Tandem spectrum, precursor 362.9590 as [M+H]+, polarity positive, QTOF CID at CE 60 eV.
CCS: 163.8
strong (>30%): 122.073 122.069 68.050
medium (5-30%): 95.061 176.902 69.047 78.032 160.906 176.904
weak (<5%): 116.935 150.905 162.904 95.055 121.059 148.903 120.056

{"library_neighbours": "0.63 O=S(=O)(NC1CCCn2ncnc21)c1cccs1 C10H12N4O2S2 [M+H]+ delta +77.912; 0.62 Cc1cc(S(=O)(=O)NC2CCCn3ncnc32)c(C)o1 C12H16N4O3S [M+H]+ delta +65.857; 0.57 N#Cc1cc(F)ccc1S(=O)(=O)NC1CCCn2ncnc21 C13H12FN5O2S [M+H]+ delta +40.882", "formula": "C10H11BrN4O2S2", "smiles": "O=S(=O)(NC1CCCn2ncnc21)c1sccc1Br"}
